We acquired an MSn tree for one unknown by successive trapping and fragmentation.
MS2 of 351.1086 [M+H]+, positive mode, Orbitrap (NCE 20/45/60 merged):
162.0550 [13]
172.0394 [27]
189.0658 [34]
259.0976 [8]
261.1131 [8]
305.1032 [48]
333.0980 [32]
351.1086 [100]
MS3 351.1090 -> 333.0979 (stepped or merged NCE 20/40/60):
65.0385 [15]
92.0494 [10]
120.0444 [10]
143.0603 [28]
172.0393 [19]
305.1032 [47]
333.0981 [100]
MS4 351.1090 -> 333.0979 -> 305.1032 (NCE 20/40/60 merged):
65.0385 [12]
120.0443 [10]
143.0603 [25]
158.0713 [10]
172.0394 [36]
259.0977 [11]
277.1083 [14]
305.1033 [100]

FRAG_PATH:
C18H15N4O4+ -(H2O)-> C18H13N4O3+ -(CO)-> C17H13N4O2+
Formula	C18H14N4O4
Smiles	c1cc(C(=O)O)ccc1Nc1ccnc(Nc2cccc(C(=O)O)c2)n1
